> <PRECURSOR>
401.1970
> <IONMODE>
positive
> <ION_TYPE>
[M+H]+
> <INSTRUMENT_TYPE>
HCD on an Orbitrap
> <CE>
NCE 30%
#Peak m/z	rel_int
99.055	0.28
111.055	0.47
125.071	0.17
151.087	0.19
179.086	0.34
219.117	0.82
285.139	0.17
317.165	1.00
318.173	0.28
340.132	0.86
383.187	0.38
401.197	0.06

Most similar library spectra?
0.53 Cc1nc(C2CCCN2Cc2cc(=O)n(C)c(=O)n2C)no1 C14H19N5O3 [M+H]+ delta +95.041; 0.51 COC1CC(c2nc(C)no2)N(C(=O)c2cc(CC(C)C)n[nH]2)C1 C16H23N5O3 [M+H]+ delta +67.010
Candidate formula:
C24H24N4O2
What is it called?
SHIN1
What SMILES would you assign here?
Cc1[nH]nc2c1C(c1cc(CO)cc(-c3ccccc3)c1)(C(C)C)C(C#N)=C(N)O2
